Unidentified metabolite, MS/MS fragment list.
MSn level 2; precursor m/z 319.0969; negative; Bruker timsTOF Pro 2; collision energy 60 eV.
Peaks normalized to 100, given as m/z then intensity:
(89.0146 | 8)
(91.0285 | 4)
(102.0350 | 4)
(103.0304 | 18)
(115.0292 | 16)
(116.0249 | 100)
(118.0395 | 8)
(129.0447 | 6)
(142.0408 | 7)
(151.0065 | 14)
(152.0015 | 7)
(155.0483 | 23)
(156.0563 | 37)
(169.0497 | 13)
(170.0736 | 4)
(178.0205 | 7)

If [M-H]- is correct, the neutral compound is 319.0969 + 1.0073 = 320.1042 Da.
My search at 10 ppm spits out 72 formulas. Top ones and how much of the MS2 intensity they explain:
C15H17ClN4O2 +0.5 ppm, 100%
C14H17N4O3P +1.1 ppm, 100%
C13H13FN6O3 +2.7 ppm, 100%
C11H15F3N6S +3.4 ppm, 97%
C8H14ClFN10O +5.4 ppm, 98%
Peak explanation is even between C15H17ClN4O2 and C14H17N4O3P. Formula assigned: C15H17ClN4O2 (+0.5 ppm, RDBE 9).
Fragment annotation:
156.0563 C9H6N3-, loss of C6H10ClNO2
151.0065 C7H4ClN2-, loss of C8H12N2O2
118.0395 C6H4N3-, loss of C9H12ClNO2
116.0249 C6H2N3-, loss of C9H14ClNO2
115.0292 C7H3N2-, loss of C8H13ClN2O2
103.0304 C6H3N2-, loss of C9H13ClN2O2
89.0146 C5HN2-, loss of C10H15ClN2O2
Give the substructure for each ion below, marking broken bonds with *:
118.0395 *Nc1ncc(C#N)cc1*
116.0249 *Nc1ncc(C#N)cc1*
103.0304 *c1cc(C#N)cnc1*
The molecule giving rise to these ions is N#Cc1cnc(NC2CCN(C3CCOCC3)C2=O)c(Cl)c1 (C15H17ClN4O2).
